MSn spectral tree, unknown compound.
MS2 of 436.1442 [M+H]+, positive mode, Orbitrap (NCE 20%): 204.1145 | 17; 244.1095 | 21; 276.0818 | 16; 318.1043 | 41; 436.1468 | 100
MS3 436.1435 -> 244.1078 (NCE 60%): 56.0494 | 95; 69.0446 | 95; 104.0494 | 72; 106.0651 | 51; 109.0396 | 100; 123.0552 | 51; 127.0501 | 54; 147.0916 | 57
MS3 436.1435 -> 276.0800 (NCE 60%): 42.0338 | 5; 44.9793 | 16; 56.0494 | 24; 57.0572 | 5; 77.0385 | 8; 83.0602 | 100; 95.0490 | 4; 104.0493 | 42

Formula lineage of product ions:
C22H22N5O3S+ -(C9H8N2OS)-> C13H14N3O2+
C22H22N5O3S+ -(C9H8N2O)-> C13H14N3O2S+
1. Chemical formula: C22H21N5O3S
2. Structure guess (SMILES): Cc1c(NC(=O)CSc2nnc(Cc3ccccc3)o2)c(=O)n(-c2ccccc2)n1C
